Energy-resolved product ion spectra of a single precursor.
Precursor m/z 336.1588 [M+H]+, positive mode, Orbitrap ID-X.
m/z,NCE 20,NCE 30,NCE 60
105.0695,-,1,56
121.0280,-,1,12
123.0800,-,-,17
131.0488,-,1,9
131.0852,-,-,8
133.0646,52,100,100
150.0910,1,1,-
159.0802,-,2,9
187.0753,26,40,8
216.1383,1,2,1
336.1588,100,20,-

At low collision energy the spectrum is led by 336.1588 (C21H22NO3+); at high energy, 133.0646 (C9H9O+) takes over.
Write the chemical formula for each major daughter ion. 187.0753 C12H11O2+; 133.0646 C9H9O+; 121.0280 C7H5O2+; 105.0695 C8H9+
Candidate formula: C21H21NO3
Annotation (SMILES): c1(C)ccc(C)cc1C(=O)N1CCC2(CC(=O)c3ccccc3O2)C1
